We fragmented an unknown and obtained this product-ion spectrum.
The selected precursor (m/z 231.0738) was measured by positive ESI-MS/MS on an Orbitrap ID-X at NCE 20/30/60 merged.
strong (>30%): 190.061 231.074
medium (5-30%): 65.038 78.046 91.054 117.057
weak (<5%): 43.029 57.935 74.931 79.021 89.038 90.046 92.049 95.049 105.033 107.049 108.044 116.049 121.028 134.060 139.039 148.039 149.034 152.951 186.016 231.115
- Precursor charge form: [M+Na]+
- Provide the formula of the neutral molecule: C10H12N2O3
- Detected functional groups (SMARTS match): carboxylic acid; urea; benzene ring
- Exam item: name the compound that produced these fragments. 3-[(dimethylcarbamoyl)amino]benzoic acid
- SMILES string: CN(C)C(=O)Nc1cccc(C(=O)O)c1
